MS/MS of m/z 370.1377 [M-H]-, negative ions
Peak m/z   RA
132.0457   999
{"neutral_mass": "371.1445", "formula": "C20H19F2N3O2", "fragments": "132.0457 C8H6NO-", "groups": "amide; tertiary amine; benzene ring; pyridine; pyrrolidine; furan; aryl fluoride", "smiles": "Cc1ccc2oc(C(=O)NC3CCN(C)C3c3ccc(F)c(F)c3)cc2n1", "instrument": "Bruker timsTOF Pro 2", "collision_energy": "40 eV", "ccs": "193.7"}
